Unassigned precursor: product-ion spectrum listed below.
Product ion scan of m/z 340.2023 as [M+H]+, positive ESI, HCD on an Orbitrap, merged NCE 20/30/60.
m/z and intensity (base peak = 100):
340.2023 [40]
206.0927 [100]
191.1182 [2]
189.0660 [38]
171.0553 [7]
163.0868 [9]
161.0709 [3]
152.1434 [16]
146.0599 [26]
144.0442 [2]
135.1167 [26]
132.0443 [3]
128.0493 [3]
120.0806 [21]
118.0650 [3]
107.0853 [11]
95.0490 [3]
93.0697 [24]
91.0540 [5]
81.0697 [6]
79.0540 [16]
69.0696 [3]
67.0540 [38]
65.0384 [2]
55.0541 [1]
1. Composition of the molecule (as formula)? C20H25N3O2
2. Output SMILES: O=C(Nc1ccc2c(c1)C(=O)NCC2)NC1CC2CC1C1CCCC21
